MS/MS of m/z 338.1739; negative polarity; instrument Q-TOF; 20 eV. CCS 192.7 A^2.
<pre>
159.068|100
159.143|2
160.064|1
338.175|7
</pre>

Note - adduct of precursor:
[M-H]-
State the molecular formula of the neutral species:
C17H21N7O
Fragment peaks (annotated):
159.068 C8H7N4-
Single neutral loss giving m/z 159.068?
C9H13N3O
Structure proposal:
c1cc(-n2cccn2)ncc1NC(=O)NC(C)c1c(C)nn(C)c1C
